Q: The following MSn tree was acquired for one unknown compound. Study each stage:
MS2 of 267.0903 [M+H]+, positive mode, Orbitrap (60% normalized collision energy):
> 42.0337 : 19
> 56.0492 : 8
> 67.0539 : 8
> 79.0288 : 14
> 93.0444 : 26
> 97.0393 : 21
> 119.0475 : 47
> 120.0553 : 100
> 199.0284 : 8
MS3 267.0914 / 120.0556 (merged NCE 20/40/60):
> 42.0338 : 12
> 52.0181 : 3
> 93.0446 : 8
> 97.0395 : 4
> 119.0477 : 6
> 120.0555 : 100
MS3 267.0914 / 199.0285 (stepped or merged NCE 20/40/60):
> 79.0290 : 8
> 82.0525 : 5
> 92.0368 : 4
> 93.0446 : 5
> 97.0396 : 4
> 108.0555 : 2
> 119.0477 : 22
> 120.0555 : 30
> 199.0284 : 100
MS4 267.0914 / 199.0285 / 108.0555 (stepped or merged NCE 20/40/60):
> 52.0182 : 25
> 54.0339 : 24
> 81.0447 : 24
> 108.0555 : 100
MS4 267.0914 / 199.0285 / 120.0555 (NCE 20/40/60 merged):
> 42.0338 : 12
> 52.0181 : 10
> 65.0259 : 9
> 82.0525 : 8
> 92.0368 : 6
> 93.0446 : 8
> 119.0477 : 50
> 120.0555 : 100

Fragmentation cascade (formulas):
C11H15N4O2S+, minus C5H9NO2S gives C6H6N3+
C11H15N4O2S+, minus C5H8 gives C6H7N4O2S+, minus HNO2S gives C6H6N3+
Q: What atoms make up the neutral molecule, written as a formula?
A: C11H14N4O2S
Q: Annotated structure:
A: CCC1CC1NS(=O)(=O)c1cnc2cccnn12
